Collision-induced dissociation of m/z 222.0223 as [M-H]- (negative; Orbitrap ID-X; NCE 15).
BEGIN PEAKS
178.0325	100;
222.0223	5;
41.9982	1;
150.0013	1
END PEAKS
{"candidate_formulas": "C5H9F4NO2S (+2.5 ppm), C10H9NO3S (-3.3 ppm), C8H3F2N5O (-4.4 ppm); 6 CHNOPSFCl formulas within 5 ppm", "formula": "C10H9NO3S", "smiles": "CC(C(=O)O)n1sc2ccccc2c1=O"}
